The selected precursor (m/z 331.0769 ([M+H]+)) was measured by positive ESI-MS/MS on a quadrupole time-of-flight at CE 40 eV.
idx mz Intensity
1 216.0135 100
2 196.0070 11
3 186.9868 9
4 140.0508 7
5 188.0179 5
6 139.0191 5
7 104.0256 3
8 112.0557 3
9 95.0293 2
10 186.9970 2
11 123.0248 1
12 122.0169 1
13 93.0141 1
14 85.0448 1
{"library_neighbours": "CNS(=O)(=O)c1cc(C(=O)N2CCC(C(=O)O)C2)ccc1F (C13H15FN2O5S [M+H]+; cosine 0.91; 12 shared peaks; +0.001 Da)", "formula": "C13H15FN2O5S", "fragments": "216.0135 C8H7FNO3S+; 188.0179 C7H7FNO2S+; 186.9868 C7H4FO3S+; 104.0256 C7H4O+", "smiles": "CNS(=O)(=O)c1cc(C(=O)N2CCCC2C(=O)O)ccc1F"}
